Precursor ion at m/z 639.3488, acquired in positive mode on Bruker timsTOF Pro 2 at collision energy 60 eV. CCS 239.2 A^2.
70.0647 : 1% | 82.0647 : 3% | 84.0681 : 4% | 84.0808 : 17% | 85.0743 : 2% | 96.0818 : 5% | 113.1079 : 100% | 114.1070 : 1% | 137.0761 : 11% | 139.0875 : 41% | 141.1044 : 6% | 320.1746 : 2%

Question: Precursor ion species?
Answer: [2M+H]+
Question: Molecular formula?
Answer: C17H22FN3O2
Question: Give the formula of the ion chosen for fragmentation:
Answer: C34H45F2N6O4+
Question: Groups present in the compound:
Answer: lactam, urea, benzene ring, piperazine, aryl fluoride
Question: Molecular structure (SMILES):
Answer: c1(C)cc(F)ccc1CCNC(=O)N1CCN(C2CC2)C(=O)C1
